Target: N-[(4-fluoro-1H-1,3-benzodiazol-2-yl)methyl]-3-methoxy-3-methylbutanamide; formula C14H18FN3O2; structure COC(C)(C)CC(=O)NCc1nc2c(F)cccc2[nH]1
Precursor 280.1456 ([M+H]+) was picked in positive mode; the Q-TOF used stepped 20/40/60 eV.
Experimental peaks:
> 30 %:
149.0520, 166.0782, 248.1198
5–30 %:
83.0495, 122.0411, 129.0458, 280.1454
≤ 5 %:
73.0651, 102.0349, 137.0526, 192.0572
